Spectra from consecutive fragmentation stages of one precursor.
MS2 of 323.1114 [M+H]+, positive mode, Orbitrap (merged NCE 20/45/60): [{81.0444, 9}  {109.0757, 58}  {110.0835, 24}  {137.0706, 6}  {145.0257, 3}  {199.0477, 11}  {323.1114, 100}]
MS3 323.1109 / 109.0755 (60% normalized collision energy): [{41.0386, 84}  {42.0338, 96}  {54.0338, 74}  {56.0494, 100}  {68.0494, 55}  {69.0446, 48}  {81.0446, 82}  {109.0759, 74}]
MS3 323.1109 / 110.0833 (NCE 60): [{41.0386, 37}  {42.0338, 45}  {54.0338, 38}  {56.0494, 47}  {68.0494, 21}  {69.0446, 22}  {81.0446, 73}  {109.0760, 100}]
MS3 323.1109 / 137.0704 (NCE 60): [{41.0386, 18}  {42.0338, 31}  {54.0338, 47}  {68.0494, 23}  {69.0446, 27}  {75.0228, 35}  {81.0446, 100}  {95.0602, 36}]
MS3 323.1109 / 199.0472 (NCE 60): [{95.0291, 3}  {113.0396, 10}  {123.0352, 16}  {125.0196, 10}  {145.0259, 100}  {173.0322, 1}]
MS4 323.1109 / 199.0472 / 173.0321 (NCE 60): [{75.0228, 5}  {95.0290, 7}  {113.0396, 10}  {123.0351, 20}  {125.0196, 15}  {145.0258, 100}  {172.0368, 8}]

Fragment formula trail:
C15H14F3N4O+, minus C9H5F3N2O gives C6H9N2+
C15H14F3N4O+, minus C9H4F3N2O gives C6H10N2+
C15H14F3N4O+, minus C6H8N2O gives C9H6F3N2+, minus C2H2 gives C7H4F3N2+
formula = C15H13F3N4O
smiles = n1ccn(Cc2nc(-c3cccc(C(F)(F)F)c3)no2)c1CC
